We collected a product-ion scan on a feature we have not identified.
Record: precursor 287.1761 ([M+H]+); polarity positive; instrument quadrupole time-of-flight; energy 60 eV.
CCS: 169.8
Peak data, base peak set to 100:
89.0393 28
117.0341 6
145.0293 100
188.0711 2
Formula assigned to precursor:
C17H23N2O2+
Top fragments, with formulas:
145.0293 C9H5O2+, 117.0341 C8H5O+, 89.0393 C7H5+
Which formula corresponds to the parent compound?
C17H22N2O2
Ring/double-bond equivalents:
8
Functional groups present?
amide; tertiary amine; benzene ring; piperidine; furan
Report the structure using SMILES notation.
c1ccc2occ(C(=O)NCCN3CCCCC3C)c2c1
